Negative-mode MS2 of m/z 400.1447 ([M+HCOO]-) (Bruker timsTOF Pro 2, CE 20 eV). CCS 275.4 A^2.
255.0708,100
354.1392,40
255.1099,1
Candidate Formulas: C18H21N5OS (-0.5 ppm), C17H23ClFN3O2 (+0.6 ppm), C13H24F2N3O4P (-2.1 ppm), C12H23ClF5N3O (+4.3 ppm), C18H26FNOS2 (+7.1 ppm); 54 CHNOPSFCl formulas within 10 ppm
Formula: C17H23ClFN3O2
Fragments: 354.1392 C17H22ClFN3O2-; 255.0708 C12H13ClFN2O-
Smiles: CC(C)(C)NC(=O)N1CCC(NC(=O)c2ccc(F)c(Cl)c2)CC1
